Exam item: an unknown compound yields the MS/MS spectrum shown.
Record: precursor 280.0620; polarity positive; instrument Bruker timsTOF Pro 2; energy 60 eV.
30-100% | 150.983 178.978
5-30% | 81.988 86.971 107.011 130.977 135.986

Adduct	[M+H]+
Formula	C11H12F3NO2S
Groups	amide; alcohol; thiophene; trifluoromethyl
Smiles	O=C(c1cscc1C(F)(F)F)N1CC(CCO)C1
